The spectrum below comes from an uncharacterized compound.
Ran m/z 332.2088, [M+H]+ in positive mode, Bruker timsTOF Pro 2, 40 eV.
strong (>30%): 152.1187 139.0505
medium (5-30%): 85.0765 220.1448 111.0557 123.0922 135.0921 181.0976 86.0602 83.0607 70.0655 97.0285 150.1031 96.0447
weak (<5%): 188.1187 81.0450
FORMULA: C17H25N5O2
SMILES: CCCc1noc(CCCC(=O)N2CCCC(c3ccn[nH]3)C2)n1
